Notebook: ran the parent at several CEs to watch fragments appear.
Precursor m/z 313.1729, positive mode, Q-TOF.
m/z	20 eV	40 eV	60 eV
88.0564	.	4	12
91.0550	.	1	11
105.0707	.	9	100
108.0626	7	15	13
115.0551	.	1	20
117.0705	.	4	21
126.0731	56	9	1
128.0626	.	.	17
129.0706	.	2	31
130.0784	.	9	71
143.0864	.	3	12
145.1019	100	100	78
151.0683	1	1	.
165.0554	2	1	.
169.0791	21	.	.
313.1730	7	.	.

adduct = [M+H]+
fragments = 169.0791 C5H11F2N2O2+, 126.0731 C4H10F2NO+, 108.0626 C4H8F2N+, 91.0550 C4H8FO+, 88.0564 C4H7FN+
formula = C16H22F2N2O2
smiles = Cc1ccc2c(c1)C(NC(=O)N(CCO)CC(F)F)CCC2
